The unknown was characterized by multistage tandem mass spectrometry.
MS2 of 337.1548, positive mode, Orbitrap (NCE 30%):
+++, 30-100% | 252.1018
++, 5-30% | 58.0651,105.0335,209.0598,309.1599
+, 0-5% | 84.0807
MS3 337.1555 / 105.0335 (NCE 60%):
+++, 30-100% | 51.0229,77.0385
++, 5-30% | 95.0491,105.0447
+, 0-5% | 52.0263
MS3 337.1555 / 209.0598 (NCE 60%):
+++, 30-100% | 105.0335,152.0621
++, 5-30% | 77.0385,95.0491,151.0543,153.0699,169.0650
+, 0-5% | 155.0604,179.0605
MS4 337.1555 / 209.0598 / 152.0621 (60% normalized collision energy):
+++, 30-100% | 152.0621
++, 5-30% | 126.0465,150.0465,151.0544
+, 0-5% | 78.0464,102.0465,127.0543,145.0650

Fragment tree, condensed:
C20H21N2O3+, minus C13H16N2O2 gives C7H5O+
C20H21N2O3+, minus C6H12N2O gives C14H9O2+, minus C2HO2 gives C12H8+
Give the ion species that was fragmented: [M+H]+
Anyone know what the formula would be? C20H20N2O3
Which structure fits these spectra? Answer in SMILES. c1(C(=O)c2ccc(C(=O)N3CCNC(=O)C3(C)C)cc2)ccccc1
What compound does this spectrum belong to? 4-(4-benzoylbenzoyl)-3,3-dimethylpiperazin-2-one
